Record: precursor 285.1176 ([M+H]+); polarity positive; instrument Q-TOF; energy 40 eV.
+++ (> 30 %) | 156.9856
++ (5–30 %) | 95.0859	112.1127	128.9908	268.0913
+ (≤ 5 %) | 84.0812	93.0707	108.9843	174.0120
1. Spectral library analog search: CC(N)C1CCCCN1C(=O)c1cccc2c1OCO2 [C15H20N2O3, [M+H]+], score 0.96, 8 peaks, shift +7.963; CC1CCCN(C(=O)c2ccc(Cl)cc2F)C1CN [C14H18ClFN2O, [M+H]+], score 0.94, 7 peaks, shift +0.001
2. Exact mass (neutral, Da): 284.1092
3. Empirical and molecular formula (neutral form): C14H18ClFN2O
4. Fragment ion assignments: 268.0913 C14H16ClFNO+; 156.9856 C7H3ClFO+; 128.9908 C6H3ClF+; 112.1127 C7H14N+; 95.0859 C7H11+
5. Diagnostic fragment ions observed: 84.0812 = tetrahydropyridinium (piperidine type)
6. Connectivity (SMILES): CC(N)C1CCCCN1C(=O)c1ccc(Cl)cc1F
